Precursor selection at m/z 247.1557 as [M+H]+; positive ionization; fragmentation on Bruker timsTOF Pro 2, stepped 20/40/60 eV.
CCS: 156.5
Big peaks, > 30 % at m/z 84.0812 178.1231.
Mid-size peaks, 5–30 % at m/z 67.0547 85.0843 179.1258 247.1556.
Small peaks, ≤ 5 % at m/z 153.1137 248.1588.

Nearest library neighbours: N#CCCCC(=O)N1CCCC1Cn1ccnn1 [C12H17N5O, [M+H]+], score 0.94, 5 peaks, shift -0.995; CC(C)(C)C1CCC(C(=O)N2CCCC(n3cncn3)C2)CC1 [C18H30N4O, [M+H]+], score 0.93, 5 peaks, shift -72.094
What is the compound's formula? C13H18N4O
What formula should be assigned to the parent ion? C13H19N4O+
Translate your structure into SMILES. O=C(C1CC=CC1)N1CCCC(n2cncn2)C1
Name: 1-(cyclopent-3-ene-1-carbonyl)-3-(1H-1,2,4-triazol-1-yl)piperidine
